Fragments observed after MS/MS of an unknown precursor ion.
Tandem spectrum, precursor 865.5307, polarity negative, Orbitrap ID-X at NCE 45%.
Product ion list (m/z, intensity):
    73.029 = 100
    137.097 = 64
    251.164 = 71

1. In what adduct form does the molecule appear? [M-H]-
2. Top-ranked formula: C47H78O14
3. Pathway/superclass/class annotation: Polyketides > Polyethers
4. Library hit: Dianemycin
5. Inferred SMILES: COC1CCC(OC2CC(C3(C)CCC4(CC(O)C(C)C(C(C)C=C(C)C(=O)C(C)CC(C)C(=O)O)O4)O3)OC3(OC(C4OC(O)(CO)C(C)CC4C)CC3C)C2C)OC1C
6. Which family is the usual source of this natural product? Streptomycetaceae
